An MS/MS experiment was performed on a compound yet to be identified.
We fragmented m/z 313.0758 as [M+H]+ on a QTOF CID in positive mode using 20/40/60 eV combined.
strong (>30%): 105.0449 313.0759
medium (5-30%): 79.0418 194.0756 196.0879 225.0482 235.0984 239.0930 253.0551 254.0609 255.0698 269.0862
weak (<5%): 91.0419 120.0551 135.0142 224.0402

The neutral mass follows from [M+H]+ as 313.0758 - 1.0073 = 312.0685 Da.
10 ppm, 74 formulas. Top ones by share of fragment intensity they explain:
C15H12N4O2S +1.4 ppm, 80%
C14H14ClFN2O3 +2.6 ppm, 67%
C13H14FN2O4P +3.2 ppm, 67%
C12H10F2N4O4 +4.8 ppm, 68%
The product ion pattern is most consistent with C15H12N4O2S (mass error +1.4 ppm, RDBE 12).
Here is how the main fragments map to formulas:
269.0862 C14H13N4S+, loss of carbon dioxide (CO2)
255.0698 C13H11N4S+, loss of C2H2O2
253.0551 C13H9N4S+, loss of acetic acid (C2H4O2)
79.0418 C5H5N+, loss of C10H8N3O2S
The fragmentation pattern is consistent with O=C(O)CSc1nnc(-c2ccncc2)n1-c1ccccc1, formula C15H12N4O2S.
